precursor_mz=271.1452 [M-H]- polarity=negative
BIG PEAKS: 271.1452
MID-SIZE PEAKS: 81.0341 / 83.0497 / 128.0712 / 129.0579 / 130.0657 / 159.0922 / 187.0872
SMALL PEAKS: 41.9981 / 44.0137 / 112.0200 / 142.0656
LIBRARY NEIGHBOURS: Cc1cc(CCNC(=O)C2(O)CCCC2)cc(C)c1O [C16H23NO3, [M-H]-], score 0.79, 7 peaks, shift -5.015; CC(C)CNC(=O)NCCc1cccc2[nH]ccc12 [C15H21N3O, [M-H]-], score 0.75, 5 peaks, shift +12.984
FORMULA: C16H20N2O2
FRAGMENTS: 159.0922 C10H11N2-, 129.0579 C9H7N-, 83.0497 C5H7O-
RDBE: 8
SMILES: O=C(NCCc1ccc2[nH]ccc2c1)C1(O)CCCC1
INSTRUMENT: Orbitrap ID-X
COLLISION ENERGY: merged NCE 20/45/60
